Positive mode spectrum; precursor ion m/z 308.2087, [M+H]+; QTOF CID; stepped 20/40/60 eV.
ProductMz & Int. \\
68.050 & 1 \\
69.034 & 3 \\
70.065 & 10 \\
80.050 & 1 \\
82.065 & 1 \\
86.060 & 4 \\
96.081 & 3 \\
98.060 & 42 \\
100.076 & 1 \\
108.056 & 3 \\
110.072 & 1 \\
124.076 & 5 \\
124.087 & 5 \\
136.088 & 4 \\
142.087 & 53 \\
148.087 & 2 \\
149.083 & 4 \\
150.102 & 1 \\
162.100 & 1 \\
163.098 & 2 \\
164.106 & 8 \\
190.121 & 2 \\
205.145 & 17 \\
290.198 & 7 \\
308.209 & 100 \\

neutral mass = 307.2008
precursor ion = C15H26N5O2+
fragments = 290.198 C15H24N5O+, 205.145 C11H17N4+, 164.106 C10H14NO+, 142.087 C7H12NO2+, 124.087 C6H10N3+, 124.076 C7H10NO+, 98.060 C5H8NO+, 70.065 C4H8N+
neutral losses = H2O (water) to 290.198
diagnostic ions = 70.065 = pyrrolinium (proline/pyrrolidine immonium)
formula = C15H25N5O2
rdbe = 6
groups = lactam; alcohol; tertiary amine; aniline nitrogen; piperazine; pyrazole
smiles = Cc1cc(N2CCN(CC(O)CN3CCCC3=O)CC2)n[nH]1
